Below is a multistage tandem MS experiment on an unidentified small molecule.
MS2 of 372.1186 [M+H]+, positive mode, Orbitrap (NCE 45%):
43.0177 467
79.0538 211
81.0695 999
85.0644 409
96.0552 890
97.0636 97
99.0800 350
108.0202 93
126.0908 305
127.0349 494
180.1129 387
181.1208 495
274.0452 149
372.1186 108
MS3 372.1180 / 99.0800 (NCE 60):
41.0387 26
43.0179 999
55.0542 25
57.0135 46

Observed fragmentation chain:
C16H20F2N3O3S+, minus C10H9F2N3O2S gives C6H11O+
formula: C16H19F2N3O3S
smiles: O=S(=O)(Cc1cc(F)ccc1F)Nc1cnn(CC2CCCCO2)c1
